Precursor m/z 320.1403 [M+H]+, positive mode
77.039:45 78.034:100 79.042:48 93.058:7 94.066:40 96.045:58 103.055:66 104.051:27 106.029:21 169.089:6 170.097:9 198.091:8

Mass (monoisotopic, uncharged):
319.1321
Which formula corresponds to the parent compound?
C19H17N3O2
Fragment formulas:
106.029 C6H4NO+, 104.051 C7H6N+, 103.055 C8H7+, 96.045 C5H6NO+, 94.066 C6H8N+, 79.042 C5H5N+, 78.034 C5H4N+, 77.039 C6H5+
Notable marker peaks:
77.039 = phenyl
SMILES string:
O=C(NC(Cn1ccccc1=O)c1ccccc1)c1ccncc1
Which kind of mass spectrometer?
Bruker timsTOF Pro 2
Which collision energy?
60 eV
CCS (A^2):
180.6
